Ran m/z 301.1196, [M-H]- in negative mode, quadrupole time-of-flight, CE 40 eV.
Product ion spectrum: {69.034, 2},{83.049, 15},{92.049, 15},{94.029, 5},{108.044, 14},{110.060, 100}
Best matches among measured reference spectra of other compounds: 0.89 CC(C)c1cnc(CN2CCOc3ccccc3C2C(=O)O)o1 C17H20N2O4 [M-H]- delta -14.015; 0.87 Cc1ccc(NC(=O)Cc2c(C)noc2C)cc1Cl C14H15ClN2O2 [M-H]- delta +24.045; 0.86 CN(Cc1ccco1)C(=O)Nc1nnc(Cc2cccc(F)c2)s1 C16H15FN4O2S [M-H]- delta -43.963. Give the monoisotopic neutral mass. 302.1267. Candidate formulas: C8H20ClFN6O3 (-0.2 ppm), C16H18N2O4 (+0.7 ppm), C16H24ClFS (-0.8 ppm), C12H22F3O3P (+3.3 ppm), C16H18F4O (-8.3 ppm); 41 CHNOPSFCl formulas within 10 ppm. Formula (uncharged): C16H18N2O4. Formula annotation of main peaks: 110.060 C6H8NO-; 108.044 C6H6NO-; 94.029 C5H4NO-; 92.049 C6H6N-. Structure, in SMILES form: c1ccc2c(c1)OCCN(Cc1nc(C)c(C)o1)C2C(=O)O. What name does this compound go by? 4-[(4,5-dimethyl-1,3-oxazol-2-yl)methyl]-2,3,4,5-tetrahydro-1,4-benzoxazepine-5-carboxylic acid.
